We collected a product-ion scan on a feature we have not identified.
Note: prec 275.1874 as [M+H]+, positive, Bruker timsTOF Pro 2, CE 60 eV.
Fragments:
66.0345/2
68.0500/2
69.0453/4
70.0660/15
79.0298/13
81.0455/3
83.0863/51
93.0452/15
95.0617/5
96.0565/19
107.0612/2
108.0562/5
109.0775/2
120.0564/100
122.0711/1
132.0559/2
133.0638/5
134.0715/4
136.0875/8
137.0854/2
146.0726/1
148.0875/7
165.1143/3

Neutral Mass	274.1794
Precursor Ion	C15H23N4O+
Fragments	120.0564 C6H6N3+, 96.0565 C4H6N3+, 83.0863 C6H11+
Diagnostic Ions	70.0660 = pyrrolinium (proline/pyrrolidine immonium)
Formula	C15H22N4O
Rdbe	7
Groups	amide, aniline nitrogen, pyrrolidine
Smiles	O=C(C1CCCCC1)N1CCC(Nc2cnccn2)C1
